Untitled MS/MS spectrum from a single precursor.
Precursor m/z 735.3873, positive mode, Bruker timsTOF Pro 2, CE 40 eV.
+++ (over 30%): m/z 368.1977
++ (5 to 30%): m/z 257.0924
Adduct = [2M+H]+
Formula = C21H25N3O3
Groups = ester, amide, benzene ring, piperidine, pyrazole
Smiles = CCOC(=O)c1cnn(-c2ccc(C(=O)N3CCCC4(CC4)C3)cc2)c1C
Name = ethyl 1-(4-{5-azaspiro[2.5]octane-5-carbonyl}phenyl)-5-methyl-1H-pyrazole-4-carboxylate
